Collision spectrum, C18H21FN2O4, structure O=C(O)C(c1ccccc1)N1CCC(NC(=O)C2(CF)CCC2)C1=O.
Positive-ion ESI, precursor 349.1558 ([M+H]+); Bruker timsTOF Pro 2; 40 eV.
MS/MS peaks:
67.054	25.5 [C5H7+]
91.054	47.4 [C7H7+]
107.049	19.1 [C7H7O+]
118.065	100.0 [C8H8N+]
135.044	34.3 [C8H7O2+]
146.097	34.4 [C7H13FNO+]
172.076	21.3 [C11H10NO+]
172.113	20.6 [C9H15FNO+]
